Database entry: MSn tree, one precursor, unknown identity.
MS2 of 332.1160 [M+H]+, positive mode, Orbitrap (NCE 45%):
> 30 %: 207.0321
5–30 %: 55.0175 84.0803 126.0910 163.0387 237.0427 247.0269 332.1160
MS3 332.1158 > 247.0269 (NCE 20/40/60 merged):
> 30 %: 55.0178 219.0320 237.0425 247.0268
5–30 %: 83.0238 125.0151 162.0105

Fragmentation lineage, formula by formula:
C17H19ClN3O2+ -(C5H11N)-> C12H8ClN2O2+
{"formula": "C17H18ClN3O2", "smiles": "O=C(Cn1cnc(-c2ccc(Cl)cc2)cc1=O)NC1CCCC1"}
